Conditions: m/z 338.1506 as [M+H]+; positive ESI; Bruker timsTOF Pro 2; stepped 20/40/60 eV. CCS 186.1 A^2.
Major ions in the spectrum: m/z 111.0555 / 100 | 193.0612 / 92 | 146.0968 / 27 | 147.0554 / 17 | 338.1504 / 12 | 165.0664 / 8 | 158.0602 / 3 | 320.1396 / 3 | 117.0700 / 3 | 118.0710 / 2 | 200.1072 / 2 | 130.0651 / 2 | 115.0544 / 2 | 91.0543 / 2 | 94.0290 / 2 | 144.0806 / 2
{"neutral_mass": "337.1426", "precursor_ion": "C19H20N3O3+", "fragments": "193.0612 C9H9N2O3+; 165.0664 C8H9N2O2+; 158.0602 C10H8NO+; 147.0554 C8H7N2O+; 146.0968 C10H12N+; 111.0555 C5H7N2O+", "formula": "C19H19N3O3", "rdbe": "12", "groups": "amide; lactam; phenol; benzene ring; pyridine", "smiles": "n1ccc(O)c(NC(=O)C2CC(=O)N(c3ccc4c(c3)CCC4)C2)c1"}
